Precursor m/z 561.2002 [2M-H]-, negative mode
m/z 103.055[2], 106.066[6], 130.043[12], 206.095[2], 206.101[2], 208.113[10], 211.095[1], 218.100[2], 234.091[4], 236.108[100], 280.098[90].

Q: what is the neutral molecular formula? C17H15NO3
Product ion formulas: 280.098 C17H14NO3-, 236.108 C16H14NO-, 208.113 C15H14N-, 130.043 C9H6O-, 106.066 C7H8N-
2D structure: Cc1ccc(NC(=O)C2Cc3ccccc32)cc1C(=O)O
MS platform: Bruker timsTOF Pro 2
Energy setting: 40 eV
Collision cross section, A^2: 236.7
